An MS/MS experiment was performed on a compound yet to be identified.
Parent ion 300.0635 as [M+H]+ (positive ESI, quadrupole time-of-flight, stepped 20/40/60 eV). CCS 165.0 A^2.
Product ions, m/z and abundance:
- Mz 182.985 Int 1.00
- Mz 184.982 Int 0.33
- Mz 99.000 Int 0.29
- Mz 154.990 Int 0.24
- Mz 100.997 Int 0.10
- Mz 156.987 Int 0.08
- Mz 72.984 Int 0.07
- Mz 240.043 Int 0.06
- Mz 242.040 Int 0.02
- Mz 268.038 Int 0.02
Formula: C13H14ClNO5
Smiles: COC(=O)C(C)(C)NC(=O)c1cc(Cl)c2c(c1)OCO2
